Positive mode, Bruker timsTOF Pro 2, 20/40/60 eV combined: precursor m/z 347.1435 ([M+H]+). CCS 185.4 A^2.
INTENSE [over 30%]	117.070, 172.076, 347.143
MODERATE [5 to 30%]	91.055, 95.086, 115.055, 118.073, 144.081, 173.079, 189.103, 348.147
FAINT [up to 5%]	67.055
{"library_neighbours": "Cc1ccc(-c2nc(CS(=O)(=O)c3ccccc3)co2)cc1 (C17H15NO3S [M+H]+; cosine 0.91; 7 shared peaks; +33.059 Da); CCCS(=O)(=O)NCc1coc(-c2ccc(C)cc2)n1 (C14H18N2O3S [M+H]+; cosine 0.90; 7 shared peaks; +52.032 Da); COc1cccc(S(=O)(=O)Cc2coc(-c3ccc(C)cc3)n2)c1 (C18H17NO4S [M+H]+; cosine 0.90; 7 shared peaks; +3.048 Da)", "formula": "C18H22N2O3S", "groups": "sulfonamide; benzene ring", "smiles": "Cc1ccc(-c2nc(CNS(=O)(=O)C3CC4CCCC43)co2)cc1"}
